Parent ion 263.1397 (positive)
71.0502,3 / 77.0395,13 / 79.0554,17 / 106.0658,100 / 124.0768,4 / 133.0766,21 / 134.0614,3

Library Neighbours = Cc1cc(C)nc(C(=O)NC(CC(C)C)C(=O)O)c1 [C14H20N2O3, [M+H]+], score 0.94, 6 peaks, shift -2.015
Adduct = [M+H]+
Neutral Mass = 262.1317
Formula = C14H18N2O3
Fragments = 133.0766 C8H9N2+; 124.0768 C7H10NO+; 106.0658 C7H8N+; 79.0554 C6H7+; 77.0395 C6H5+
Groups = carboxylic acid; amide; pyridine
Smiles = Cc1cc(C)nc(C(=O)NC2CC(CC(=O)O)C2)c1
Name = 2-[3-(4,6-dimethylpyridine-2-amido)cyclobutyl]acetic acid
Instrument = Bruker timsTOF Pro 2
Collision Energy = 40 eV
